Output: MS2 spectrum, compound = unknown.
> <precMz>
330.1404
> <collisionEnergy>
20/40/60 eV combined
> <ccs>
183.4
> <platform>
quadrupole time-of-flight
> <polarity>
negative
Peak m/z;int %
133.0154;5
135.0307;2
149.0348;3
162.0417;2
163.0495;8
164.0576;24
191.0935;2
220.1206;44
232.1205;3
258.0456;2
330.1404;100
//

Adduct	[M-H]-
Formula	C16H21N5OS
Smiles	Cc1ccsc1CN(C)c1nc2c(cnn2C(C)(C)C)c(=O)[nH]1
